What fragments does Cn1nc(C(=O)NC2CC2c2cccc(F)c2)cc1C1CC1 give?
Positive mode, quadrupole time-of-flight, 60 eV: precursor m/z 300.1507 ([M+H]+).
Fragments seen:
strong (>30%): 149.072 [C8H9N2O+]
medium (5-30%): 80.050 115.055 109.046 [C7H6F+] 133.046 [C9H6F+]
weak (<5%): 105.045 [C6H5N2+] 94.066 106.053 [C6H6N2+]
